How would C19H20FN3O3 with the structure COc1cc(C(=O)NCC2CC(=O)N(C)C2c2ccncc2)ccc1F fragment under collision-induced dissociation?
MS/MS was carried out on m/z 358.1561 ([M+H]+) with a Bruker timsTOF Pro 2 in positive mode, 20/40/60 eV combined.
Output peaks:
big peaks, >30%: 153.036	358.157 | mid-size peaks, 5-30%: 80.051	95.030	110.061	125.041	130.066	189.103 | small peaks, <5%: 77.040	97.046	105.046	110.017	161.108	175.087	177.103
